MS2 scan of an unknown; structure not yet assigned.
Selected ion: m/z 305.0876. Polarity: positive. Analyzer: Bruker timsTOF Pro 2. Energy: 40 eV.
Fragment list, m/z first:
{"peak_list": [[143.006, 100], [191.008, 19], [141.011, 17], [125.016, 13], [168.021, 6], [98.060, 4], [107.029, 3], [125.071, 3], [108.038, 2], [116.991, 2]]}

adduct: [M+H]+
neutral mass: 304.0790
precursor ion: C13H16ClF2N2O2+
fragments: 191.008 C8H6ClF2O+, 168.021 C8H7ClNO+, 143.006 C7H5ClF+
formula: C13H15ClF2N2O2
rdbe: 6
groups: lactam; secondary amine; benzene ring; aryl chloride
smiles: C1(=O)CCC(NCc2cc(Cl)ccc2OC(F)F)CN1
